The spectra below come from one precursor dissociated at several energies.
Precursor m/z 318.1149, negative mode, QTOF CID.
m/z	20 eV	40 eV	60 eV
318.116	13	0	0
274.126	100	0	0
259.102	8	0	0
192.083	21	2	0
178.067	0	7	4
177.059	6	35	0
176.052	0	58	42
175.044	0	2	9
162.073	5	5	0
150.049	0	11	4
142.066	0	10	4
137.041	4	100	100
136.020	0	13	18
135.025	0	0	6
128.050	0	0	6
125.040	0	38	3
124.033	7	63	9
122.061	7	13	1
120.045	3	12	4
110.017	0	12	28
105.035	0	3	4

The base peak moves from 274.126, C16H17FNO2-, at the lowest energy to 137.041, C8H6FO-, at the highest.
Which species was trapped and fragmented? [M-H]-
Fragmentation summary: 274.126 C16H17FNO2-; 192.083 C11H11FNO-; 176.052 C10H7FNO-; 150.049 C9H7FO-; 142.066 C10H8N-; 137.041 C8H6FO-; 125.040 C7H6FO-; 124.033 C7H5FO-
Top-ranked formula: C17H18FNO4
Library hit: 3-{[2-(3-fluoro-4-methoxyphenyl)pyrrolidin-1-yl]methyl}furan-2-carboxylic acid
Tentative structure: COc1ccc(C2CCCN2Cc2ccoc2C(=O)O)cc1F
